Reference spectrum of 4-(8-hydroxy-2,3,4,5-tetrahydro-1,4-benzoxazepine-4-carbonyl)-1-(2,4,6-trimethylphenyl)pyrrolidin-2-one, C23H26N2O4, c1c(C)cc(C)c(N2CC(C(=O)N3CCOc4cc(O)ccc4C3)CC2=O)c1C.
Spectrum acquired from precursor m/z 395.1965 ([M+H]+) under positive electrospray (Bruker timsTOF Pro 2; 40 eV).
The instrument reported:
248.0921(4) "C13H14NO4+"
202.1230(8) "C13H16NO+"
160.0764(4) "C10H10NO+"
148.1126(100) "C10H14N+"
126.0554(4) "C6H8NO2+"
119.0864(4) "C9H11+"
Collision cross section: 193.2
